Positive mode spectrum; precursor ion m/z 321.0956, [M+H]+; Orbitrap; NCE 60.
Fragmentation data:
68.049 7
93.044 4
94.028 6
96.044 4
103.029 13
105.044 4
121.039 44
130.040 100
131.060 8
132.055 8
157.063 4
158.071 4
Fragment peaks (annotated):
157.063 C9H7N3+, 132.055 C7H6N3+, 131.060 C8H7N2+, 130.040 C7H4N3+, 105.044 C6H5N2+, 103.029 C6H3N2+, 94.028 C5H4NO+, 68.049 C4H6N+
Interpret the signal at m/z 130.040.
C7H4N3+
Assign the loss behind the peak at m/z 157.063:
C6H5F3NO
Neutral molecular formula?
C15H11F3N4O
Translate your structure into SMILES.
N#Cc1ncccc1N1CC(Oc2ccnc(C(F)(F)F)c2)C1
